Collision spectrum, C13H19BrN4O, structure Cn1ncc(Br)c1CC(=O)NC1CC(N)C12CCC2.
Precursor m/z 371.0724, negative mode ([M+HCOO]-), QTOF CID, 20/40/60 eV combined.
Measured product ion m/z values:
mz_values = { 78.919, 172.972, 325.037, 325.067, 326.065 };
intensity_values = { 58, 71, 4, 100, 6 };
ion = ["Br-", "C5H6BrN2-", "", "C13H18BrN4O-", ""]
